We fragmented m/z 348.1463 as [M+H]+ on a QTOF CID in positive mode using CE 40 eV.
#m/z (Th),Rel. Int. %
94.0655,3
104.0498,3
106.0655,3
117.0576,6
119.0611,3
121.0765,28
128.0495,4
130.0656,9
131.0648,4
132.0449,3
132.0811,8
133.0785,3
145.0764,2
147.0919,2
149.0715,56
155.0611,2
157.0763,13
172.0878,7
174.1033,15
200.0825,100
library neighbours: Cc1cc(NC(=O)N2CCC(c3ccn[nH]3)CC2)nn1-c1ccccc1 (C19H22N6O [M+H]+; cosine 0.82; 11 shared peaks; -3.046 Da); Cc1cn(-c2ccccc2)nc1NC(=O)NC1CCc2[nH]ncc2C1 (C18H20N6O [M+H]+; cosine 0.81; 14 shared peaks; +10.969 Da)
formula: C19H17N5O2
fragments: 200.0825 C11H10N3O+, 174.1033 C10H12N3+, 157.0763 C10H9N2+, 149.0715 C8H9N2O+, 121.0765 C7H9N2+
groups: lactam, urea, benzene ring, pyrazole
smiles: Cc1cn(-c2ccccc2)nc1NC(=O)Nc1ccc2c(c1)CC(=O)N2
